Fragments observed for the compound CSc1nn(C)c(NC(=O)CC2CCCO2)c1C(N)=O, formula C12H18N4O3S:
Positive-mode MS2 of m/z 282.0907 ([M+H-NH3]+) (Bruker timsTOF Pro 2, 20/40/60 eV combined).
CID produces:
m/z  RA
282.0897  0.643
220.0917  0.116
212.0499  1.000
194.1174  0.107
194.0408  0.332
184.0925  0.212
180.0667  0.100
179.0164  0.102
172.0521  0.092
170.0373  0.173
165.0528  0.090
152.9773  0.102
123.0480  0.140
108.0449  0.098
99.0551  0.082
71.0505  0.649
CCS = 166.8
